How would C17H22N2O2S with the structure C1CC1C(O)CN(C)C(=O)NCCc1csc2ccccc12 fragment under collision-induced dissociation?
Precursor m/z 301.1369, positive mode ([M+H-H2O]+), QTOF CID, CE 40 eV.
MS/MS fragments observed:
```
(67.0546,8)
(68.0496,15)
(69.0701,4)
(70.0655,4)
(82.0653,10)
(83.0731,20)
(94.0653,7)
(96.0450,3)
(96.0810,11)
(98.0967,100)
(99.0555,7)
(111.0549,2)
(117.0703,7)
(128.0624,30)
(153.1023,4)
(161.0425,49)
(163.0386,3)
```
